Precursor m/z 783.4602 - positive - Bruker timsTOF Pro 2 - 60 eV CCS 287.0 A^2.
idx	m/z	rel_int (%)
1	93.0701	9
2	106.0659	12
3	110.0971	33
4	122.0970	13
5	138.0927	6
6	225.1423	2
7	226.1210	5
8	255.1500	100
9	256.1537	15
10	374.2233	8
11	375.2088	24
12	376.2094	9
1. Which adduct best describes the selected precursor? [2M+H]+
2. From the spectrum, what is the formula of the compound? C24H29N3O2
3. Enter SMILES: c1(N(CC)C(=O)Cc2ccc(NC(=O)C3(N)CC4(CCC4)C3)cc2)ccccc1
4. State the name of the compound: 2-amino-N-(4-{[ethyl(phenyl)carbamoyl]methyl}phenyl)spiro[3.3]heptane-2-carboxamide
